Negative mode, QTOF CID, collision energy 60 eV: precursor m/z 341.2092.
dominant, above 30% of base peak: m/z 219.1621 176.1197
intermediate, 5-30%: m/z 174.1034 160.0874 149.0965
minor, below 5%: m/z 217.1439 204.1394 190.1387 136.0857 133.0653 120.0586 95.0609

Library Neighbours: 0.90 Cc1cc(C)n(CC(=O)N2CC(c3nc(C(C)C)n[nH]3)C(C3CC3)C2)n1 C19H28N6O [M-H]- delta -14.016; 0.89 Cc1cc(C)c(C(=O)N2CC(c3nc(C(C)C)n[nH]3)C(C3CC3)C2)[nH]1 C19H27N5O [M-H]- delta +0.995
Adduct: [M-H]-
Formula: C18H26N6O
Precursor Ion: C18H25N6O-
Fragments: 219.1621 C12H19N4-, 176.1197 C10H14N3-, 160.0874 C9H10N3-
Smiles: Cc1[nH]nc(C(=O)N2CC(c3nc(C(C)C)n[nH]3)C(C3CC3)C2)c1C
